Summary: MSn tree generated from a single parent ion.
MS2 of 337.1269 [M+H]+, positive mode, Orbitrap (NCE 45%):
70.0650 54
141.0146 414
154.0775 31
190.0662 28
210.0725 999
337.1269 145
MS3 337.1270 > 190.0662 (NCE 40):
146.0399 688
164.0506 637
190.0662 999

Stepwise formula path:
C16H16F3N4O+ -(C5H7F2N3)-> C11H9FNO+
{"formula": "C16H15F3N4O", "smiles": "Cc1ncnc(N2CCN(C(=O)c3c(F)cccc3F)CC2)c1F"}
